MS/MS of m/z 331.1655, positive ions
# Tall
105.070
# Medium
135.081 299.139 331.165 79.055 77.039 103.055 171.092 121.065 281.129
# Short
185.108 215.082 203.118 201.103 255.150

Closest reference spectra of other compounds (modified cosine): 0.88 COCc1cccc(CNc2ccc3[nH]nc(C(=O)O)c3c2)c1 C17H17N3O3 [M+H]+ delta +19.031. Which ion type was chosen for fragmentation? [M+H]+. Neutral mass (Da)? 330.1580. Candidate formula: C18H22N2O4. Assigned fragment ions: 299.139 C17H19N2O3+, 135.081 C9H11O+, 105.070 C8H9+. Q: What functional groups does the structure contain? carboxylic acid, methoxy, benzene ring, pyrazole. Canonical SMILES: COCc1cccc(Cn2cc(C3OCCCC3C(=O)O)cn2)c1. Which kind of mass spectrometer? Bruker timsTOF Pro 2. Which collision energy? stepped 20/40/60 eV. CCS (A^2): 183.0.
